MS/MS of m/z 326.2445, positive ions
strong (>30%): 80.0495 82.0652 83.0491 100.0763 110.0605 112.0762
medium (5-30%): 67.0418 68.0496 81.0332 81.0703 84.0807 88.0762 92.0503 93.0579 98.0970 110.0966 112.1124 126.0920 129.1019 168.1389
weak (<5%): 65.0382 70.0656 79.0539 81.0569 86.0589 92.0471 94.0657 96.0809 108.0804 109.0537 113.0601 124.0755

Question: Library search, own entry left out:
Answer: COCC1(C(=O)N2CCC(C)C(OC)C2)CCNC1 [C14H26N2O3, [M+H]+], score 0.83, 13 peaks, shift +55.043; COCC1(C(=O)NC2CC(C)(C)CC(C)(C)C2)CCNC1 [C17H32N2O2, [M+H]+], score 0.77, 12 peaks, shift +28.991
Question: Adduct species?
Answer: [M+H]+
Question: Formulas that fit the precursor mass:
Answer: C10H31N9OS (0.0 ppm), C17H31N3O3 (+2.1 ppm), C17H31F4N (-6.3 ppm), C15H30F3N3O (+9.6 ppm); 12 CHNOPSFCl formulas within 10 ppm
Question: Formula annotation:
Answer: C17H31N3O3
Question: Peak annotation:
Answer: 110.0605 C6H8NO+; 83.0491 C5H7O+; 82.0652 C5H8N+
Question: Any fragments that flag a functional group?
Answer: 100.0763 = methylene-morpholinium
Question: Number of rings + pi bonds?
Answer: 4
Question: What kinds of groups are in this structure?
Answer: amide, methoxy, secondary amine, tertiary amine, morpholine, pyrrolidine
Question: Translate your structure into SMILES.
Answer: CCC1CN(C(=O)C2(COC)CCNC2)CC1N1CCOCC1
Question: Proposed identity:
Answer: 4-{4-ethyl-1-[3-(methoxymethyl)pyrrolidine-3-carbonyl]pyrrolidin-3-yl}morpholine
Question: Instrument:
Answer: Bruker timsTOF Pro 2
Question: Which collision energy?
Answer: 60 eV
Question: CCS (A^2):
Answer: 184.0
